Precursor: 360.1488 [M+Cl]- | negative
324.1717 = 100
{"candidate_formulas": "C19H23N3O2 (+1.1 ppm), C11H27N5O4S (+3.1 ppm), C14H24ClN7 (+3.8 ppm), C17H28NO3P (-3.9 ppm); 14 CHNOPSFCl formulas within 5 ppm", "formula": "C19H23N3O2", "fragments": "324.1717 C19H22N3O2-", "neutral_losses": "ClH (hydrogen chloride) to 324.1717", "smiles": "N(C(=O)c1ccncc1)c1ccc(C(=O)N(CCC)CCC)cc1", "instrument": "Orbitrap ID-X", "collision_energy": "NCE 20"}
